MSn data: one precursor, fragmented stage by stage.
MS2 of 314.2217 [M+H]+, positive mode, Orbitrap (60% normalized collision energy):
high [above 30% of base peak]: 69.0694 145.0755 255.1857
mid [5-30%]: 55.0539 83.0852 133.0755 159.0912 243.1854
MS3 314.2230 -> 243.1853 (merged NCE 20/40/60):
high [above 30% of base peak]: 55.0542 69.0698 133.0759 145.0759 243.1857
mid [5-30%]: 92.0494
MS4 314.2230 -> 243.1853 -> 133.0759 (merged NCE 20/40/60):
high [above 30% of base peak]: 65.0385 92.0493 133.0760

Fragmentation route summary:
C19H28N3O+ -(C3H5NO)-> C16H23N2+ -(C8H14)-> C8H9N2+
{"formula": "C19H27N3O", "smiles": "N(CCc1nc2ccccc2n1CCC1CCCCC1)C(C)=O"}
